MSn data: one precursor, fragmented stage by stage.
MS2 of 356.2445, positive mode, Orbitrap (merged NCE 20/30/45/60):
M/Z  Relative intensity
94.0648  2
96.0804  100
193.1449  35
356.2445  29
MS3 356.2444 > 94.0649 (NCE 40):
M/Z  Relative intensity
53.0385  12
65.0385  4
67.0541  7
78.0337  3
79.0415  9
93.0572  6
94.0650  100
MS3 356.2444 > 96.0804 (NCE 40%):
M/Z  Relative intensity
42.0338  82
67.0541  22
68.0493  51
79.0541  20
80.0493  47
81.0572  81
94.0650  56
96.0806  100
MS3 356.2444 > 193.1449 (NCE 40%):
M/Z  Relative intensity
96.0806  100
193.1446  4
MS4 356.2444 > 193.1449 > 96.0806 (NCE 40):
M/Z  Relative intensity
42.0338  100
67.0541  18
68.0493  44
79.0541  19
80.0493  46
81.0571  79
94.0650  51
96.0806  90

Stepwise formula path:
C20H30N5O+ -(C14H22N4O)-> C6H8N+
C20H30N5O+ -(C14H20N4O)-> C6H10N+
C20H30N5O+ -(C10H13NO)-> C10H17N4+ -(C4H7N3)-> C6H10N+
- Ion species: [M+H]+
- Candidate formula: C20H29N5O
- Give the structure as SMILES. c1cccc(N(C(=O)CN2CCC(c3nncn3CC)CC2)C(C)C)c1
